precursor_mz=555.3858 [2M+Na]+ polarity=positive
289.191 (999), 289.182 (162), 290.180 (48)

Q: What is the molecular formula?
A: C15H26N2O2
Q: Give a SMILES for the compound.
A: CC(C)(C)C(=O)N1CCC(C(=O)NCC2CC2)CC1
Q: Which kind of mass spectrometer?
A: Bruker timsTOF Pro 2
Q: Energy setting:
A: 40 eV
Q: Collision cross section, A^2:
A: 234.4
